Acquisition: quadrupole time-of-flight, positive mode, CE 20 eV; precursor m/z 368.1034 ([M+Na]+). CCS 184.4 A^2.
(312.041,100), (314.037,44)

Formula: C16H21ClFNO4
Neutral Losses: C4H8 (butene) to 312.041
Smiles: COC(C)(C)C(=O)Nc1ccc(F)c(C(=O)OC(C)(C)C)c1Cl
